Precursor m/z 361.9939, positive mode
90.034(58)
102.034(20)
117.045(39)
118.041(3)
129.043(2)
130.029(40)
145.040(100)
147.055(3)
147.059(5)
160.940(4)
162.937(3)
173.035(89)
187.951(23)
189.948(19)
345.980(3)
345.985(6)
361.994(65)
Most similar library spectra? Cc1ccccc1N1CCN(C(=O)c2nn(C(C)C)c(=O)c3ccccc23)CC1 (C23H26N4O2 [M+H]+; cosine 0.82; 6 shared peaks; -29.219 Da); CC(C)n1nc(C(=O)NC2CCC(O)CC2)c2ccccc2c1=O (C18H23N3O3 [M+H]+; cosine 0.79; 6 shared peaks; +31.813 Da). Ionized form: [M+H]+. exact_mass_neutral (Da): 360.9862. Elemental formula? C15H9BrFN3O2. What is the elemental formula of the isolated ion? C15H10BrFN3O2+. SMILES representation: O=C(Nc1ccc(Br)cc1F)c1n[nH]c(=O)c2ccccc12. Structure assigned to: N-(4-bromo-2-fluorophenyl)-4-oxo-3,4-dihydrophthalazine-1-carboxamide. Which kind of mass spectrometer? Bruker timsTOF Pro 2. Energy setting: 20/40/60 eV combined. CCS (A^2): 171.8.
